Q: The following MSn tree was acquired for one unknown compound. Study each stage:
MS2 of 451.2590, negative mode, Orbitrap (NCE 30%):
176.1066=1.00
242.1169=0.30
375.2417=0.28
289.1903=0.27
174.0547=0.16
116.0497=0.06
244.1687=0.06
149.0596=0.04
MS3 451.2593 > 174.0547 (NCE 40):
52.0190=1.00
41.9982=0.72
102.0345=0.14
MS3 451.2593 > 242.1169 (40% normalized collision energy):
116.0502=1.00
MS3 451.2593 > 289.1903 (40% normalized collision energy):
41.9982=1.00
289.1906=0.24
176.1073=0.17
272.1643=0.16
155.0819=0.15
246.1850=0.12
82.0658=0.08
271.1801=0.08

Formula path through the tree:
C27H35N2O4- -(C17H27NO2)-> C10H8NO2-
C27H35N2O4- -(C12H19NO2)-> C15H16NO2-
C27H35N2O4- -(C10H10O2)-> C17H25N2O2-
1. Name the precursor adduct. [M-H]-
2. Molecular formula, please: C27H36N2O4
3. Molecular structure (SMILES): COC(=O)C(Cc1ccccc1)NC(=O)C(CC(C)C)NC(=O)c1ccc(C(C)(C)C)cc1
